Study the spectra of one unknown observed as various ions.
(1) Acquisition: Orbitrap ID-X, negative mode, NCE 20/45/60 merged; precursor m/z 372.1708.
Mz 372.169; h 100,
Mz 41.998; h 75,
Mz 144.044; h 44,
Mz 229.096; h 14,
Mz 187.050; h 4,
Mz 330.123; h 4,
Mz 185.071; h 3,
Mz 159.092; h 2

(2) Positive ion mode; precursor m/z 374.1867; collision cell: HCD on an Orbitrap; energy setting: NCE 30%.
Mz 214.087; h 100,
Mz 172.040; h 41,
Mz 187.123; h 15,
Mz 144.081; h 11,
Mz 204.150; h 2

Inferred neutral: 373.1781 from 372.1708 as [M-H]-, 373.1794 from 374.1867 as [M+H]+
1. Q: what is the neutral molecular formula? C23H23N3O2
2. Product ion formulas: from the [M-H]- precursor, 330.123 C20H16N3O2-, 229.096 C13H13N2O2-, 187.050 C10H7N2O2-, 144.044 C9H6NO-, 41.998 CNO-
3. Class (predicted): Isoquinolines and derivatives / Isoquinolones and derivatives
4. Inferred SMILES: C(C)(C)n1cc(C(=O)NCCc2c[nH]c3ccccc23)c2ccccc2c1=O
